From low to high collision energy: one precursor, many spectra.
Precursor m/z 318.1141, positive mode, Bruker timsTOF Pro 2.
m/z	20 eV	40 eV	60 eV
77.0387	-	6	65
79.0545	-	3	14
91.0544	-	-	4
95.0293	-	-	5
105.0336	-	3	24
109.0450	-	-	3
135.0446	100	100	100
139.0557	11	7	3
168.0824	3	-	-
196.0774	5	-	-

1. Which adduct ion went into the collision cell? [M+H]+
2. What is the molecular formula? C17H16FNO4
3. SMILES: CC(Oc1ccccc1F)C(=O)NCc1ccc2c(c1)OCO2
